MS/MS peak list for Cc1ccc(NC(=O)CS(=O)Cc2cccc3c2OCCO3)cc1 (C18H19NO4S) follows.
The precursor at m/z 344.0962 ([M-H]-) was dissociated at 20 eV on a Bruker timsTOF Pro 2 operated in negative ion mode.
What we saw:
294.115 16
159.045 7
106.070 29
106.065 100 C7H8N-
